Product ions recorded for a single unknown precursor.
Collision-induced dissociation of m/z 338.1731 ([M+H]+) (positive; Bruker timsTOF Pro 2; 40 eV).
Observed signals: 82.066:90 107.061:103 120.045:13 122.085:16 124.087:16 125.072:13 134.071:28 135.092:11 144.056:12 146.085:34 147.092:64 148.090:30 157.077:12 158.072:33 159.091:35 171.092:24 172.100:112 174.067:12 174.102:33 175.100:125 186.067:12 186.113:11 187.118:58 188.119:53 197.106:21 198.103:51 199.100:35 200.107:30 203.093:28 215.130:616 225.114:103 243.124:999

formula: C17H19N7O
smiles: Cc1cc(C)nc(-n2cc(C(=O)Nc3ccnnc3)c(C(C)C)n2)n1
